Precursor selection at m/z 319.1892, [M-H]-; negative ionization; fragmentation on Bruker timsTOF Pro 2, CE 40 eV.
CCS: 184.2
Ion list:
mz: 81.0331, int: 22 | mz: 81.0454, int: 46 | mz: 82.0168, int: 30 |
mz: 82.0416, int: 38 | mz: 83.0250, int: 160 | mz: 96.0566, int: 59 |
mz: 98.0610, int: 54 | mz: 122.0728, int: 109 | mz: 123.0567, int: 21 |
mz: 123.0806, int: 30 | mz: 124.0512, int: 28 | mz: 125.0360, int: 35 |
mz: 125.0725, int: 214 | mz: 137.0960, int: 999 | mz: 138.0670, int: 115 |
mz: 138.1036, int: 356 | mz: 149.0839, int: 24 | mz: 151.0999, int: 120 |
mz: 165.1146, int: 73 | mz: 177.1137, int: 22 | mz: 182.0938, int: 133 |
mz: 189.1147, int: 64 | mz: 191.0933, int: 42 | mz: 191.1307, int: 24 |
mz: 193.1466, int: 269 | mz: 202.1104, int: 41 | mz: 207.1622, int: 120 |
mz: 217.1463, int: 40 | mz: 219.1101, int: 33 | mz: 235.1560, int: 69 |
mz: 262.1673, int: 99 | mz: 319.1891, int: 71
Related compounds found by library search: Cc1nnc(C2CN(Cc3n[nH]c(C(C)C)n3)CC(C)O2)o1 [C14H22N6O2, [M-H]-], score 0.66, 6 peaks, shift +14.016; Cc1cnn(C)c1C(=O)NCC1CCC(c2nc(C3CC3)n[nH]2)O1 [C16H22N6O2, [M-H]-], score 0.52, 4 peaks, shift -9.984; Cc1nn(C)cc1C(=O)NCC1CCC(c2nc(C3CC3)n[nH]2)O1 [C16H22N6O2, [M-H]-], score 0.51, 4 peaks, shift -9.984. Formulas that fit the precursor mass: C17H27F3O2 (+0.5 ppm), C15H24N6O2 (+1.3 ppm), C12H28N6O2S (-9.3 ppm), C15H29FN2O2S (+9.7 ppm); 20 CHNOPSFCl formulas within 10 ppm. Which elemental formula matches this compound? C15H24N6O2. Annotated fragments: 193.1466 C10H17N4-, 182.0938 C8H12N3O2-, 138.1036 C7H12N3-, 125.0725 C6H9N2O-, 83.0250 C3H3N2O-. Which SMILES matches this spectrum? O1C(C)CN(Cc2n[nH]c(C(C)(C)C)n2)CC1c1nnc(C)o1.
